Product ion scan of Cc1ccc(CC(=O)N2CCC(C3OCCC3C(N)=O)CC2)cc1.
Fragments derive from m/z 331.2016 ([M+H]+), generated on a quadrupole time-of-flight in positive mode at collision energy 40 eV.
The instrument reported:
mz 105.0702, rel_int 936; mz 137.0961, rel_int 100; mz 152.1075, rel_int 153; mz 153.0915, rel_int 126; mz 164.1075, rel_int 114; mz 170.1183, rel_int 124; mz 182.1180, rel_int 1000; mz 199.1445, rel_int 752
